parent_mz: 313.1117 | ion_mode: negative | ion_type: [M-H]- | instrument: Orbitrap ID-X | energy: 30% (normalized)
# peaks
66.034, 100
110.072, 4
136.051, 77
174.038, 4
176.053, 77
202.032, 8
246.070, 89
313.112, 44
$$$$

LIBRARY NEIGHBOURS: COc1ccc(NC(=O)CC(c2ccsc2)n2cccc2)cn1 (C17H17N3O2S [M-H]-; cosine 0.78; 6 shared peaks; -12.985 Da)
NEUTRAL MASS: 314.1201
FORMULA: C16H18N4OS
PRECURSOR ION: C16H17N4OS-
FRAGMENTS: 246.070 C12H12N3OS-, 202.032 C11H8NOS-, 176.053 C10H10NS-, 174.038 C10H8NS-, 136.051 C6H6N3O-, 110.072 C5H8N3-, 66.034 C4H4N-
GROUPS: amide, thiophene, pyrazole
SMILES: [nH]1nc(C)c(NC(=O)CC(c2ccsc2)n2cccc2)c1C
NAME: EiM08-39301
